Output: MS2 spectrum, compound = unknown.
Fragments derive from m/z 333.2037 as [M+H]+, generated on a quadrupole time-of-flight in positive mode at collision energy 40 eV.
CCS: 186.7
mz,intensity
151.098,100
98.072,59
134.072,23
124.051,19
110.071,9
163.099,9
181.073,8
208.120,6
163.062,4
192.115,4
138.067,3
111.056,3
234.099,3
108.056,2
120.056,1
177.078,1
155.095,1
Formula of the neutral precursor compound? C16H24N6O2
Proposed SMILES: Cc1cc(NC(=O)CNC(=O)NC2CCCCC2)n(CCC#N)n1
